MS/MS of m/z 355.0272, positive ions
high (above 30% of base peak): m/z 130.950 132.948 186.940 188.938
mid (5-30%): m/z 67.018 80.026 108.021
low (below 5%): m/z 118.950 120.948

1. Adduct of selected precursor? [M+H]+
2. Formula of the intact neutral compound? C12H14BrF3N2O2
3. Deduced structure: Cc1cc(Br)oc1C(=O)N1CC(N)CCC1C(F)(F)F
4. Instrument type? Bruker timsTOF Pro 2
5. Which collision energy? 60 eV
6. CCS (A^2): 165.1
